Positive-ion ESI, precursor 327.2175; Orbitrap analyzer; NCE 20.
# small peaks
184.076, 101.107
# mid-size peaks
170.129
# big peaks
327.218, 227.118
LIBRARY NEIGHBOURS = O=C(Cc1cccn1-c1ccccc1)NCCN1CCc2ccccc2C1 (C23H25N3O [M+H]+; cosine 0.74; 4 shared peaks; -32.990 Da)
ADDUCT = [M+H]+
FORMULA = C19H26N4O
FRAGMENTS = 227.118 C14H15N2O+; 170.129 C8H16N3O+
SMILES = CN1CCN(CCNC(=O)c2cc(-c3ccccc3)cn2C)CC1
NAME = 1-METHYL-N-[2-(4-METHYLPIPERAZIN-1-YL)ETHYL]-4-PHENYL-1H-PYRROLE-2-CARBOXAMIDE
